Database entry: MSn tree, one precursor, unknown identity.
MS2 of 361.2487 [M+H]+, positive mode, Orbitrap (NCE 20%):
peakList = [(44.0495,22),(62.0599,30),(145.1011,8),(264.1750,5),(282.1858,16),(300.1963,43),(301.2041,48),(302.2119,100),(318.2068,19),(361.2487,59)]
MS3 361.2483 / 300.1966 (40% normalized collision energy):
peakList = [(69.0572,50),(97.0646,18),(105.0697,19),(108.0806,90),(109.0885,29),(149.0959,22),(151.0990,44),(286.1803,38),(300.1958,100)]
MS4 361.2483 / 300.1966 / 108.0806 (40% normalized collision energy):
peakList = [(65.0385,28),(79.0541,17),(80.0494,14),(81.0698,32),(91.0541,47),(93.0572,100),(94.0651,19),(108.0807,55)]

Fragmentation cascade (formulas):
C21H33N2O3+, minus C2H7NO gives C19H26NO2+, minus C12H16O2 gives C7H10N+
Predicted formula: C21H32N2O3. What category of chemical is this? Lipids and lipid-like molecules > Steroids and steroid derivatives > Androstane steroids. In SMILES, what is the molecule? CC12CCC3C(CC(=O)C4CC(=NOCCN)CCC43C)C1CCC2=O. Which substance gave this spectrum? Istaroxime.
